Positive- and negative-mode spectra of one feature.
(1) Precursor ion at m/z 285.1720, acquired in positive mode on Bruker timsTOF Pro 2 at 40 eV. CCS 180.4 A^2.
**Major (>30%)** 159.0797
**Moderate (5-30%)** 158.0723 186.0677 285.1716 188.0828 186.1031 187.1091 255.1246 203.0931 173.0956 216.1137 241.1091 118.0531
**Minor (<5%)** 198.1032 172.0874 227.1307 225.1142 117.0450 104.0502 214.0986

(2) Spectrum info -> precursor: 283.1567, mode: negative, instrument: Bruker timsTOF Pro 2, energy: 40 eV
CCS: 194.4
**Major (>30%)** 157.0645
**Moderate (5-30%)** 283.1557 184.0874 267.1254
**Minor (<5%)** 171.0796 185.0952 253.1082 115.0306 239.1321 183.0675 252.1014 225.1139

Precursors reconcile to 284.1647 from 285.1720 as [M+H]+, 284.1640 from 283.1567 as [M-H]-.
formula: C16H20N4O
fragments: from the [M-H]- precursor, 267.1254 C15H15N4O-; 253.1082 C14H13N4O-; 157.0645 C11H9O-
smiles: Cc1nnc(-c2ccc(C(=O)NC3(C(C)C)CC3)cc2)[nH]1
